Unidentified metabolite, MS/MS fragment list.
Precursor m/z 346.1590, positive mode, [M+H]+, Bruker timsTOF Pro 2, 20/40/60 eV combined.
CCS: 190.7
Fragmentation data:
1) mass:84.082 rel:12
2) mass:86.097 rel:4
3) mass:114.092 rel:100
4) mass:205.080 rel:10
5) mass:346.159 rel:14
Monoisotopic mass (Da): 345.1511. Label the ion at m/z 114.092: C6H12NO+. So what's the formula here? C18H23N3O2S. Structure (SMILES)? CCc1ccc(-c2csc(NC(=O)C3COCCN3CC)n2)cc1. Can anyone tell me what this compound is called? 4-ethyl-N-[4-(4-ethylphenyl)-1,3-thiazol-2-yl]morpholine-3-carboxamide.
